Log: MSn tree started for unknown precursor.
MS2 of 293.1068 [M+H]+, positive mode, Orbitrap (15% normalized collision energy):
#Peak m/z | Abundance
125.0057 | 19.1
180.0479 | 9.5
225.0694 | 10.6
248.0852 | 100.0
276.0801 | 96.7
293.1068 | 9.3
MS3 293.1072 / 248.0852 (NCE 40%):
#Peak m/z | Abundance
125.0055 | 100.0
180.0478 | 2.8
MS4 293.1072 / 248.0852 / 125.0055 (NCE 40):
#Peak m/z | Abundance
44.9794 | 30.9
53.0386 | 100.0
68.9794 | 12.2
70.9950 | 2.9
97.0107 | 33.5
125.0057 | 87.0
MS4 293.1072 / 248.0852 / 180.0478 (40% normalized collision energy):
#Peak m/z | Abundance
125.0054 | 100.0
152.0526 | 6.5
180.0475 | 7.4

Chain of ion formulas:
C13H17N4O2S+, minus CH3NO gives C12H14N3OS+, minus C6H9N3 gives C6H5OS+
C13H17N4O2S+, minus CH3NO gives C12H14N3OS+, minus C3H4N2 gives C9H10NOS+
Assigned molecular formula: C13H16N4O2S. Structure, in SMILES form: Cc1csc(C(=O)NC(C)(Cn2cccn2)C(N)=O)c1.
